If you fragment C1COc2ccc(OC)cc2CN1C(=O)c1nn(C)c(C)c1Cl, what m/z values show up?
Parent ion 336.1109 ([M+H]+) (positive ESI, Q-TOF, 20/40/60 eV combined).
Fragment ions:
87.9951, 24
120.0565, 23
121.0635, 21
156.0328, 695
157.0167, 443
200.0592, 1000
336.1119, 55
